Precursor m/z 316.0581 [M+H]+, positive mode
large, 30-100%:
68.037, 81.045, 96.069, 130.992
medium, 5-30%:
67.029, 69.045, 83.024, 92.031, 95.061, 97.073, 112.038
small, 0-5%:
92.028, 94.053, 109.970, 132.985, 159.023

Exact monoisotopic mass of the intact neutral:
315.0501
Molecular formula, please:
C9H12F3N3O4S
Can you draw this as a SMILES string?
N(C(CC(F)(F)F)C(=O)O)S(=O)(=O)c1cnn(CC)c1
Which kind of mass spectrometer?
Bruker timsTOF Pro 2
Energy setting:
60 eV
CCS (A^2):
165.0
